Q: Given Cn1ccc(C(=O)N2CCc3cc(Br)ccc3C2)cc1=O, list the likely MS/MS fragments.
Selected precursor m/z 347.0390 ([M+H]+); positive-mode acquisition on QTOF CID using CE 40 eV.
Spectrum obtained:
major: 110.0602 209.9913 | moderate: 165.0662 138.0553 347.0390 136.0396 153.0658 109.0520 | minor: 80.0497 108.0444 82.0651
